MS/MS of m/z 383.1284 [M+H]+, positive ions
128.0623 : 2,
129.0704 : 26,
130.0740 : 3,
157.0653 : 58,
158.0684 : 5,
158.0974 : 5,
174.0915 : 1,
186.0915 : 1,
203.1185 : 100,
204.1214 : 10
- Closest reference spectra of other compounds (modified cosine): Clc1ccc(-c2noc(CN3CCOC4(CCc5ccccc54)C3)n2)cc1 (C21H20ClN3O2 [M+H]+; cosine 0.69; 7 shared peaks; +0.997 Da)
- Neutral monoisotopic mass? 382.1197
- Formulas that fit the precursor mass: C20H19ClN4O2 (+3.8 ppm), C16H25F2O4PS (+8.4 ppm), C13H16F2N10S (-9.7 ppm); 146 CHNOPSFCl formulas within 10 ppm
- Elemental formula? C20H19ClN4O2
- Looking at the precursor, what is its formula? C20H20ClN4O2+
- The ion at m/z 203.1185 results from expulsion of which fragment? C8H5ClN2O
- Give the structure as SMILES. NC(=O)Cc1cccc2c1CCN(Cc1nc(-c3cccc(Cl)c3)no1)C2
- Proposed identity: 2-(2-{[3-(3-chlorophenyl)-1,2,4-oxadiazol-5-yl]methyl}-1,2,3,4-tetrahydroisoquinolin-5-yl)acetamide
- Instrument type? Bruker timsTOF Pro 2
- Which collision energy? 40 eV
- CCS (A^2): 197.5
